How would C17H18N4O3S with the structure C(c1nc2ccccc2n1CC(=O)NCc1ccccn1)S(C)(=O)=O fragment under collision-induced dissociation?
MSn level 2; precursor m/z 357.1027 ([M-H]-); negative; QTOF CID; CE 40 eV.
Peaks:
strong (>30%): 78.986 [CH3O2S-] 145.077 [C9H9N2-]
medium (5-30%): 77.978 [CH2O2S-] 130.053 143.061 [C9H7N2-] 144.069 [C9H8N2-] 147.056 [C8H7N2O-] 208.031 [C9H8N2O2S-] 209.039 [C9H9N2O2S-] 223.055 [C10H11N2O2S-]
